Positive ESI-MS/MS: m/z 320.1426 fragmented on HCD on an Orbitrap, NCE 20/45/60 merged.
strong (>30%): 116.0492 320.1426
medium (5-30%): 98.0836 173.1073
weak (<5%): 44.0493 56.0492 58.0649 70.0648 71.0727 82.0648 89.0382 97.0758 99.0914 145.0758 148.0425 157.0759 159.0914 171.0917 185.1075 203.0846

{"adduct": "[M+H]+", "formula": "C16H21N3O2S", "fragments": "173.1073 C11H13N2+, 116.0492 C8H6N+, 98.0836 C5H10N2+", "groups": "tertiary amine; nitrile; sulfonamide; benzene ring", "smiles": "N#Cc1cccc(CN2CCCN(S(=O)(=O)C3CC3)CC2)c1", "name": "3-{[4-(cyclopropanesulfonyl)-1,4-diazepan-1-yl]methyl}benzonitrile"}
